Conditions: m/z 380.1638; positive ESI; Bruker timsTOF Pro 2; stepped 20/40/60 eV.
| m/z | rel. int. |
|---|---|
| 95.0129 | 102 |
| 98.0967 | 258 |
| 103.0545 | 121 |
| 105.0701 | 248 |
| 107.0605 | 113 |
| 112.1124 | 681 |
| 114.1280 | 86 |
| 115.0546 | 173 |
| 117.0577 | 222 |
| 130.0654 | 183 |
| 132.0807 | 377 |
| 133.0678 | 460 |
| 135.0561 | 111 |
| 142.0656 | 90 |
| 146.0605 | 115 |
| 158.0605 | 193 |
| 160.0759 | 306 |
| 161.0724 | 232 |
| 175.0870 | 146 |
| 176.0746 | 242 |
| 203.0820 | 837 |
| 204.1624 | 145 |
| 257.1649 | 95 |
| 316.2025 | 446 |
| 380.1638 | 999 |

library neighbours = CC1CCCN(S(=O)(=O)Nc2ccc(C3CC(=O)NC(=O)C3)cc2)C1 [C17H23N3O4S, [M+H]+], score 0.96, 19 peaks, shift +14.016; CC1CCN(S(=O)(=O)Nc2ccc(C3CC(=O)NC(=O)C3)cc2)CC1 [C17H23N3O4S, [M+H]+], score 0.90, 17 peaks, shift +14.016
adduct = [M+H]+
neutral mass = 379.1566
candidate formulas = C18H25N3O4S (-0.1 ppm), C12H24F3N3O7 (-0.3 ppm), C15H23F6NO3 (-4.5 ppm), C9H24F3N9S2 (+4.5 ppm), C14H24F2N5O3P (-5.2 ppm); 84 CHNOPSFCl formulas within 10 ppm
formula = C18H25N3O4S
smiles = CC1CC(C)CN(S(=O)(=O)Nc2ccc(C3CC(=O)NC(=O)C3)cc2)C1
